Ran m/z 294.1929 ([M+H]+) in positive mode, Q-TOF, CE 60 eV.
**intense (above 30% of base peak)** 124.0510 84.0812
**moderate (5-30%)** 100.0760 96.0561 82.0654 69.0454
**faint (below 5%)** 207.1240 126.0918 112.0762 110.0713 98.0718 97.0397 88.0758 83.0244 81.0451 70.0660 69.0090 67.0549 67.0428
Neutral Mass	293.1852
Precursor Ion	C14H24N5O2+
Fragments	124.0510 C5H6N3O+, 96.0561 C4H6N3+, 84.0812 C5H10N+
Formula	C14H23N5O2
Smiles	Cn1nccc1NC(=O)N1CCCC1CN1CCOCC1
